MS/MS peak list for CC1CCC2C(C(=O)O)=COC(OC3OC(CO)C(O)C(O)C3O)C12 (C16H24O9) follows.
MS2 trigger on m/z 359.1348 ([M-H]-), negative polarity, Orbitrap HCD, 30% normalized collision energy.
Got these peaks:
59.0137 (133), 71.0138 (83), 89.0244 (126), 101.0244 (89), 109.0659 (144), 135.0816 (521), 153.0921 (999), 197.0814 (568)
